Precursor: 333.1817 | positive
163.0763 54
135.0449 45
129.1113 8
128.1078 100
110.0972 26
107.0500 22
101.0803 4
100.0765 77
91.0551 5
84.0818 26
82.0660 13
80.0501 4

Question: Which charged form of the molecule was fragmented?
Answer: [M+H]+
Question: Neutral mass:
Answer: 332.1736
Question: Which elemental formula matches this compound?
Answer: C18H24N2O4
Question: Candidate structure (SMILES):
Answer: CCOC(=O)c1ccc(CNC(=O)N2CCOC3(CCC3)C2)cc1
Question: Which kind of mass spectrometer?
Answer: Bruker timsTOF Pro 2
Question: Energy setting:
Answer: 40 eV
Question: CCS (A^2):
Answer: 187.1
